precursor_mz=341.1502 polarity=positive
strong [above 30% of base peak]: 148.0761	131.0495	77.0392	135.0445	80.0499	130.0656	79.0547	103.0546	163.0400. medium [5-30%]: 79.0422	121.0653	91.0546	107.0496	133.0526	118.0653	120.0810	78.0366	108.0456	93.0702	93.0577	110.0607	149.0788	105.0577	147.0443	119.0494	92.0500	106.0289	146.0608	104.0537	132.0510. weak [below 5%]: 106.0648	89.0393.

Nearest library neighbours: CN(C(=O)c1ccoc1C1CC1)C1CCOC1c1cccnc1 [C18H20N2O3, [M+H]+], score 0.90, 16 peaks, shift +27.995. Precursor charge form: [M+H]+. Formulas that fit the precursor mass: C19H20N2O4 (+1.8 ppm), C18H25ClO4 (-3.6 ppm), C11H24N4O6S (+3.7 ppm), C19H20F4O (-6.2 ppm), C12H25FN4O2S2 (+7.7 ppm); 60 CHNOPSFCl formulas within 10 ppm. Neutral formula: C19H20N2O4. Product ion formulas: 148.0761 C9H10NO+, 135.0445 C8H7O2+, 131.0495 C9H7O+, 130.0656 C9H8N+, 103.0546 C8H7+, 80.0499 C5H6N+, 79.0547 C6H7+, 77.0392 C6H5+. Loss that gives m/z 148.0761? C10H11NO3. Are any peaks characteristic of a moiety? 77.0392 = phenyl. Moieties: carboxylic acid, amide, benzene ring, pyridine. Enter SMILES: Cc1cc(C(=O)O)cc(C(=O)N(C)C2CCOC2c2cccnc2)c1. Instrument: Bruker timsTOF Pro 2. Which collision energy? 60 eV. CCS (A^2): 179.7.
